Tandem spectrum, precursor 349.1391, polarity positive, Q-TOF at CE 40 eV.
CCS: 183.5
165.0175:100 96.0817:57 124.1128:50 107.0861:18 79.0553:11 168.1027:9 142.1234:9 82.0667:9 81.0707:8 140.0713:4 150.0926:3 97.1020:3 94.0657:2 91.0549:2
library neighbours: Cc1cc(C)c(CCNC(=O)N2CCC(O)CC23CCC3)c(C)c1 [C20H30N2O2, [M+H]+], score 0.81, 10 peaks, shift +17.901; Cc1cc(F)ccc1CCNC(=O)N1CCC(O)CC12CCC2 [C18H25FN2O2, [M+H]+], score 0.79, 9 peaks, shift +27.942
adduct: [M+H]+
neutral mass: 348.1308
formula: C18H21FN2O2S
fragments: 168.1027 C9H14NO2+, 165.0175 C9H6FS+, 142.1234 C8H16NO+, 124.1128 C8H14N+, 96.0817 C6H10N+
smiles: C1CC2CC(O)C(C)C1N2C(=O)NCc1cc2cc(F)ccc2s1
